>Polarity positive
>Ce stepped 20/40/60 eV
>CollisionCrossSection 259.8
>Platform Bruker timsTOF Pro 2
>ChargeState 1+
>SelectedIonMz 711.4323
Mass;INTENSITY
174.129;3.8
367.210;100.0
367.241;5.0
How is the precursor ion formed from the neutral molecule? [2M+Na]+
What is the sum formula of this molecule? C19H28N4O2
Ion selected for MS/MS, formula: C38H56N8NaO4+
Sum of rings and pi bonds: 8
Annotation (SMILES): CC(=O)NC1CCN(C(=O)NCc2ccccc2N2CCCCC2)C1
